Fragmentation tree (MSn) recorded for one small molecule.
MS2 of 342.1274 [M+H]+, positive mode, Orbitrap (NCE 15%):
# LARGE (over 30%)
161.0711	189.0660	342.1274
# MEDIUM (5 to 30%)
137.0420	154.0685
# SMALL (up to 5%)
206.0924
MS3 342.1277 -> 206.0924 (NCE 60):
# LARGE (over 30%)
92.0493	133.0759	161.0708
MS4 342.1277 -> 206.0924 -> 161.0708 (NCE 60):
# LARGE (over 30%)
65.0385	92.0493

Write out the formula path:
C18H20N3O2S+ -(C8H8S)-> C10H12N3O2+ -(CH3NO)-> C9H9N2O+
formula: C18H19N3O2S
smiles: C1CCN(C(=O)Cn2c(=O)n(C)c3ccccc32)C1c1ccsc1
